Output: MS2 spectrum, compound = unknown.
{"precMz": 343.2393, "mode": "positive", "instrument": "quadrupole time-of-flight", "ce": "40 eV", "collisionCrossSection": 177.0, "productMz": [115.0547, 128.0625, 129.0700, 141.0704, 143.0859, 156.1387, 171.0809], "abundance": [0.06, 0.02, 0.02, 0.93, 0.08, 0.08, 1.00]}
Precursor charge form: [M+H]+. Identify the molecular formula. C21H30N2O2. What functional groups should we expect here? alcohol, methoxy, secondary amine, tertiary amine, benzene ring, piperidine. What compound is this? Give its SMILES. COc1ccc2ccccc2c1CNCC1CCN(CC(C)O)CC1.
